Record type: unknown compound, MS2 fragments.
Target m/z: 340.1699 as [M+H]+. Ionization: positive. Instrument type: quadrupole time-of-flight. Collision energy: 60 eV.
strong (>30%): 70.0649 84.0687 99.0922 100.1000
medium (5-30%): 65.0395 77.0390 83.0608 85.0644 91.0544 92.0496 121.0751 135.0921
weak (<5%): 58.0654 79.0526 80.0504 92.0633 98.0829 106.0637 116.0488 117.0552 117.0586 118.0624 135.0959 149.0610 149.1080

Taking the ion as [M+H]+, the neutral mass is 340.1699 - 1.0073 = 339.1626 Da.
Mass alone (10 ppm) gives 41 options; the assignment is C16H25N3O3S, error +2.8 ppm, RDBE 6.
Fragment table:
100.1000 C5H12N2+, loss of C11H14NO3S
99.0922 C5H11N2+, loss of C11H15NO3S
92.0496 C6H6N+, loss of C10H20N2O3S
84.0687 C4H8N2+, loss of C12H18NO3S
83.0608 C4H7N2+, loss of C12H19NO3S
77.0390 C6H5+, loss of C10H21N3O3S; phenyl
70.0649 C4H8N+, loss of C12H18N2O3S
Structural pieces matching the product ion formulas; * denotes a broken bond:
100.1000 *N1CCN(C)CC1
99.0922 *N1CCN(C)CC1
92.0496 *Nc1cccc(*)c1
84.0687 *N1CCN(*)CC1
ID: CC(C)CC(=O)Nc1cccc(S(=O)(=O)N2CCN(C)CC2)c1  FORMULA: C16H25N3O3S
Isomers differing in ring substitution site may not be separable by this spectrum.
